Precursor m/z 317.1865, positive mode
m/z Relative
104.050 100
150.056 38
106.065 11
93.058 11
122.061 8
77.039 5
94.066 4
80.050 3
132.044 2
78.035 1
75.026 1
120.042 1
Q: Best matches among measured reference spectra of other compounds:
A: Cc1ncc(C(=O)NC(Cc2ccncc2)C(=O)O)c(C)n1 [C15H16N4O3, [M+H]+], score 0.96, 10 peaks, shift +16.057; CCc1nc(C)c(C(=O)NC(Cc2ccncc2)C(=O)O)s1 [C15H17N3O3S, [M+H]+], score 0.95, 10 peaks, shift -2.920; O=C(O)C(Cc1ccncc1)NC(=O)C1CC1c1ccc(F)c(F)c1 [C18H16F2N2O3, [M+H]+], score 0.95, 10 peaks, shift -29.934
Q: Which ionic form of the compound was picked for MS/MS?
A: [M+H]+
Q: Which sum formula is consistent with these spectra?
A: C18H24N2O3
Q: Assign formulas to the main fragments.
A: 150.056 C8H8NO2+; 122.061 C7H8NO+; 106.065 C7H8N+; 104.050 C7H6N+; 94.066 C6H8N+; 93.058 C6H7N+; 77.039 C6H5+
Q: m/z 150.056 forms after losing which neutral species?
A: C10H17NO
Q: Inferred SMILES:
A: CC(C)=CC1C(C(=O)NC(Cc2ccncc2)C(=O)O)C1(C)C
Q: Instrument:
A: Bruker timsTOF Pro 2
Q: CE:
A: 60 eV
Q: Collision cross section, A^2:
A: 255.1
